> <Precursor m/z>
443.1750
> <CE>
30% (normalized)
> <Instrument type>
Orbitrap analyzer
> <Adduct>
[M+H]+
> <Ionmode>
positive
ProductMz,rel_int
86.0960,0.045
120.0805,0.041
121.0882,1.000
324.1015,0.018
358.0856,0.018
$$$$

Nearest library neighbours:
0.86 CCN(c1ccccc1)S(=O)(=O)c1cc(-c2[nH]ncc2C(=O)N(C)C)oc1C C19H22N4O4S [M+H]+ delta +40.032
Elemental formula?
C22H26N4O4S
Hydrogen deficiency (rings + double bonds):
12
Can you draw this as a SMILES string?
Cc1ccc(N(C)S(=O)(=O)c2cc(-c3[nH]ncc3C(=O)N3CCCCC3)oc2C)cc1
Proper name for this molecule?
N,2-DIMETHYL-N-(4-METHYLPHENYL)-5-[4-(PIPERIDINE-1-CARBONYL)-1H-PYRAZOL-5-YL]FURAN-3-SULFONAMIDE
